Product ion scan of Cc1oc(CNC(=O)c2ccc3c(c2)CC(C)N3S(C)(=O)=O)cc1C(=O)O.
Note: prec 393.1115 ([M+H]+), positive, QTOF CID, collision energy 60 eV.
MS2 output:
peaks = [(238.0536, 5), (161.0713, 8), (159.0680, 5), (144.0445, 59), (139.0391, 50), (135.0677, 2), (131.0728, 10), (130.0656, 4), (121.0286, 100), (118.0652, 4), (116.0496, 9), (93.0339, 12), (79.0180, 17), (65.0385, 3)]
